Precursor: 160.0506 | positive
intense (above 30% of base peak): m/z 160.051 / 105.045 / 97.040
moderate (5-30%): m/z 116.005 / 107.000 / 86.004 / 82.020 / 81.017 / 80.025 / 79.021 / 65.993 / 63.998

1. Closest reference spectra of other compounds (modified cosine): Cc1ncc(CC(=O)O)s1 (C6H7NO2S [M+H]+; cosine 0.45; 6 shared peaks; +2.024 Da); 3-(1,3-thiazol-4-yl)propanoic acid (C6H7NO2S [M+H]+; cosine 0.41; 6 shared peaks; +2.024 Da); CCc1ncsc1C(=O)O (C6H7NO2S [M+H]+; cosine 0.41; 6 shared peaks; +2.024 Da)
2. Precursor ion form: [M+H-H2O]+
3. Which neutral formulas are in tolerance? C8H7N3O2 (+0.3 ppm)
4. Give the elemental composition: C8H7N3O2
5. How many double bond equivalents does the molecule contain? 7
6. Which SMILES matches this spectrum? Cc1nn2cccnc2c1C(=O)O
7. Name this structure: 2-methylpyrazolo[1,5-a]pyrimidine-3-carboxylic acid
8. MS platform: Orbitrap ID-X, MSn scans merged into one pseudo-MS2
9. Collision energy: NCE 15/20/40/45/60 merged
